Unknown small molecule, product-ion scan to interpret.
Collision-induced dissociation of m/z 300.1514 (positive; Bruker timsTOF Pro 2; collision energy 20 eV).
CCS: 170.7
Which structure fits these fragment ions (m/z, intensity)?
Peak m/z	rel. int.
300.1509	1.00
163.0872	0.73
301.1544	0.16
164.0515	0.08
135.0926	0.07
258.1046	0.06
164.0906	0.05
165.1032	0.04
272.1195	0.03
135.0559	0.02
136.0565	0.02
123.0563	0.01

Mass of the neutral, [M+H]+ basis: 300.1514 - 1.0073 = 299.1441 Da
Of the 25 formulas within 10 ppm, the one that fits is C17H18FN3O (+2.5 ppm, RDBE 10).
Major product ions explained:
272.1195 C15H15FN3O+, loss of ethylene (C2H4)
258.1046 C14H13FN3O+, loss of C3H6
165.1032 C9H13N2O+, loss of C8H6FN
164.0515 C9H7FNO+, loss of C8H12N2
163.0872 C9H11N2O+, loss of C8H8FN
Which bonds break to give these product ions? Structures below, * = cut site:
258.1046 *C(*)c1nn(C)cc1C(=O)N1CCc2cc(F)ccc21
165.1032 *C(=O)c1cn(C)nc1C1CCC1
164.0515 *C(=O)N1CCc2cc(F)ccc21
163.0872 *C(=O)c1cn(C)nc1C1CCC1
Verdict: Cn1cc(C(=O)N2CCc3cc(F)ccc32)c(C2CCC2)n1 (formula C17H18FN3O).
